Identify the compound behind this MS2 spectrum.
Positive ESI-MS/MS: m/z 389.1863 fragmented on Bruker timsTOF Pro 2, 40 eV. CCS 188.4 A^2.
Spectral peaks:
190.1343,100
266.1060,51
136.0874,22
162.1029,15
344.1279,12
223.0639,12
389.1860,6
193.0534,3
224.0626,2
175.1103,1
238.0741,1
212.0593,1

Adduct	[M+H]+
Fragments	266.1060 C13H17ClN3O+; 190.1343 C11H16N3+; 136.0874 C7H10N3+
Formula	C19H25ClN6O
Groups	amide, pyridine, piperidine, pyrimidine, aryl chloride
Smiles	CCc1cc(N2CCCC(Nc3ncc(C(=O)N(C)C)cc3Cl)C2)ncn1
